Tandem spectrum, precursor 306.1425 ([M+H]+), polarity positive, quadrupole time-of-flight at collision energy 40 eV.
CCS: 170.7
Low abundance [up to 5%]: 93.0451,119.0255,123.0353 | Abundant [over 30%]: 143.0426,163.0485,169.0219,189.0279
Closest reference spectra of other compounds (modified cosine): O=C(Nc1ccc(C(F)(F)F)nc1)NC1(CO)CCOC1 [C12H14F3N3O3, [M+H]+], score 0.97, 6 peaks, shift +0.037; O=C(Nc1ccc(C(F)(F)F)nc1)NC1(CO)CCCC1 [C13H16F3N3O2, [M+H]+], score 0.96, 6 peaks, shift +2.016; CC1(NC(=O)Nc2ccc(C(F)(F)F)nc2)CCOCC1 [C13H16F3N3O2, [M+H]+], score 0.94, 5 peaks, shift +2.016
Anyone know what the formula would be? C13H18F3N3O2
Enter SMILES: CC(C)(C)C(CO)NC(=O)Nc1ccc(C(F)(F)F)nc1
